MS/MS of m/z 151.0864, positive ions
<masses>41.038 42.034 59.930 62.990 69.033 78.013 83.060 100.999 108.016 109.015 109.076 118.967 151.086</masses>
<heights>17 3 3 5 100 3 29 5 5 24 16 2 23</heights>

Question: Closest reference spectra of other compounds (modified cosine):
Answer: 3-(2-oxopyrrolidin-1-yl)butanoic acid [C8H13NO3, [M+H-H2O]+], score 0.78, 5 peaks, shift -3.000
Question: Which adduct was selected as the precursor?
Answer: [M+H-H2O]+
Question: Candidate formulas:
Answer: C8H12N2O2 (-1.1 ppm)
Question: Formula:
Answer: C8H12N2O2
Question: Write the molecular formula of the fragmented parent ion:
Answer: C8H11N2O+
Question: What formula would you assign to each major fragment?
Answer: 109.076 C6H9N2+; 83.060 C4H7N2+; 69.033 C4H5O+; 41.038 C3H5+
Question: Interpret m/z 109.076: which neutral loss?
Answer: C2H2O
Question: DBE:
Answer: 4
Question: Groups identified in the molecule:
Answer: carboxylic acid, pyrazole
Question: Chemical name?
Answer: 3-(3-methyl-1H-pyrazol-1-yl)butanoic acid
Question: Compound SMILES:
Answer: Cc1ccn(C(C)CC(=O)O)n1
Question: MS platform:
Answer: Orbitrap ID-X
Question: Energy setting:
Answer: merged NCE 20/30/60
